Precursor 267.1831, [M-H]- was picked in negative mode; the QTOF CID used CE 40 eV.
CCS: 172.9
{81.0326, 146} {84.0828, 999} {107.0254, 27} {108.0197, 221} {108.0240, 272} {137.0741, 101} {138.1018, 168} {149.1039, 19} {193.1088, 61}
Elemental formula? C13H24N4O2
Fragmentation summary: 137.0741 C7H9N2O-, 84.0828 C5H10N-
What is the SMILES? N(CCO)(C(=O)Nc1cnn(CC(C)C)c1)C(C)C
Name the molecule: 3-(2-hydroxyethyl)-1-[1-(2-methylpropyl)-1H-pyrazol-4-yl]-3-(propan-2-yl)urea
